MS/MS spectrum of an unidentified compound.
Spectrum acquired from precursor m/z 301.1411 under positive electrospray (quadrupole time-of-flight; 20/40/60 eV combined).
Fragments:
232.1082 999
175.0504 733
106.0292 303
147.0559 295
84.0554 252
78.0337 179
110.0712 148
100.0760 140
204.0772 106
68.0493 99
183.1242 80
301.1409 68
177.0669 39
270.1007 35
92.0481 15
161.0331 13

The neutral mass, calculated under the [M+H]+ assumption, is 301.1411 - 1.0073 = 300.1338 Da.
Taking C14H16N6O2 from the 35 candidates at 10 ppm (+1.2 ppm error, RDBE 10).
Fragment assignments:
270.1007 C13H12N5O2+, loss of CH5N
232.1082 C12H14N3O2+, loss of C2H3N3
204.0772 C10H10N3O2+, loss of C4H7N3
177.0669 C9H9N2O2+, loss of C5H8N4
175.0504 C9H7N2O2+, loss of C5H10N4
147.0559 C8H7N2O+, loss of C6H10N4O
110.0712 C5H8N3+, loss of C9H9N3O2
84.0554 C3H6N3+, loss of C11H11N3O2
68.0493 C4H6N+, loss of C10H11N5O2
Candidate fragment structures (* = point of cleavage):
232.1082 *CCCNC(=O)c1cc(C)nc2onc(C)c12
204.0772 *CNC(=O)c1cc(C)nc2onc(C)c12
177.0669 *C(=O)c1cc(C)nc2onc(C)c12
175.0504 *C(=O)c1cc(C)nc2onc(C)c12
Identified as Cc1cc(C(=O)NCCCn2cncn2)c2c(C)noc2n1 (molecular formula C14H16N6O2).
